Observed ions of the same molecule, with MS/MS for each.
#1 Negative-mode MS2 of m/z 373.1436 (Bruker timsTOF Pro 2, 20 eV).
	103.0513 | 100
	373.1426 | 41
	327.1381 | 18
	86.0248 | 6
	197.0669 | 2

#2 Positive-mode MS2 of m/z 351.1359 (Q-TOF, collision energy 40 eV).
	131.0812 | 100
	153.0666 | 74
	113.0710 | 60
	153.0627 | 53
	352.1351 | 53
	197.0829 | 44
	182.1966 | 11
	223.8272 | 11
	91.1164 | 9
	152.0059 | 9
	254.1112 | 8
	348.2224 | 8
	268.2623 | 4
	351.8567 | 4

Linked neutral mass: 328.1454 from 373.1436 as [M+HCOO]-, 328.1467 from 351.1359 as [M+Na]+
{"formula": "C15H24N2O4S", "fragments": "from the [M+Na]+ precursor, 153.0627 C5H10N2NaO2+; 131.0812 C5H11N2O2+; 113.0710 C5H9N2O+", "smiles": "CC(C)(C)c1ccc(S(=O)(=O)CCNC(=O)NCCO)cc1"}
